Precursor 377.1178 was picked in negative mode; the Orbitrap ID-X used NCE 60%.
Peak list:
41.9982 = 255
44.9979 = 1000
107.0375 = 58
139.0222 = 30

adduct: [M+HCOO]-
formula: C17H20N2O3S
diagnostic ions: 41.9982 = cyanate
smiles: CCOc1ccc(NC(=O)NCCc2ccc(C(C)=O)s2)cc1
